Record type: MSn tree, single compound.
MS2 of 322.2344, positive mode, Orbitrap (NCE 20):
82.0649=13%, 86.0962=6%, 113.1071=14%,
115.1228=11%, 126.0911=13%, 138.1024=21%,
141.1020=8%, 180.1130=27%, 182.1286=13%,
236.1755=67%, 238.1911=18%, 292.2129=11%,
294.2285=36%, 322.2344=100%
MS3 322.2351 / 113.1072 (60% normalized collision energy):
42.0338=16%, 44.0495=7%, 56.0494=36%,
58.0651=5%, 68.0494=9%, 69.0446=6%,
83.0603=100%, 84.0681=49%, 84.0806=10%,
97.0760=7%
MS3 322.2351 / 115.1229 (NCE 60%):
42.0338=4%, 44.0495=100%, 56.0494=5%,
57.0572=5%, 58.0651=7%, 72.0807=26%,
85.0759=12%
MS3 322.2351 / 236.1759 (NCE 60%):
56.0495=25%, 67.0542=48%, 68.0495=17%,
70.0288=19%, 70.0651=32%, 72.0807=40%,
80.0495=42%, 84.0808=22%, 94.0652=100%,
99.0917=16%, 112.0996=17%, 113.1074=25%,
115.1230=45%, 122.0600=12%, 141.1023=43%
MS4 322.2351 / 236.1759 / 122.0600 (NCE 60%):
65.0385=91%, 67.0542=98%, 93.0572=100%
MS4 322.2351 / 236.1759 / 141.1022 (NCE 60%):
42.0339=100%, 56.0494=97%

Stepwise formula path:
C15H28N7O+, minus C9H15N5O gives C6H13N2+
C15H28N7O+, minus C9H13N5O gives C6H15N2+
C15H28N7O+, minus C2H6N4 gives C13H22N3O+, minus C6H14N2 gives C7H8NO+
C15H28N7O+, minus C2H6N4 gives C13H22N3O+, minus C6H9N gives C7H13N2O+
1. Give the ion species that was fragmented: [M+H]+
2. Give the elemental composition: C15H27N7O
3. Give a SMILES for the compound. CCN1CCN(C(=O)CC2CCN(c3nnnn3C)CC2)CC1
